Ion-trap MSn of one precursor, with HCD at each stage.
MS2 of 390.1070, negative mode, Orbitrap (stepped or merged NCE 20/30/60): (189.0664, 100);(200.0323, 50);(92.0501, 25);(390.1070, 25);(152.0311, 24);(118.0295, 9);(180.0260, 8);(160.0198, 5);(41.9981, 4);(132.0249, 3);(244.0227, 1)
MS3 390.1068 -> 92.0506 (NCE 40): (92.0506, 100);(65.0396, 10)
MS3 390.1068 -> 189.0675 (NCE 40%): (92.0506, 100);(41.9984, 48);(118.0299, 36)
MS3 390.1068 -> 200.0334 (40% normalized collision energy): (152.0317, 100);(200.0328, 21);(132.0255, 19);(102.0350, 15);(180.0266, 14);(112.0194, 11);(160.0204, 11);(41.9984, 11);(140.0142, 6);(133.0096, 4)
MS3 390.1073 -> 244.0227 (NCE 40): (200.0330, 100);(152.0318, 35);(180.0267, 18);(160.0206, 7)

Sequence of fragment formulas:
C19H15F3N3O3- -(C13H9F3N2O3)-> C6H6N-
C19H15F3N3O3- -(C9H6F3NO)-> C10H9N2O2-
C19H15F3N3O3- -(C10H10N2O2)-> C9H5F3NO-
ADDUCT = [M-H]-
FORMULA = C19H16F3N3O3
SMILES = CCNC(=O)c1ccc(NC(=O)c2cc3c(C(F)(F)F)cc(C)nc3o2)cc1
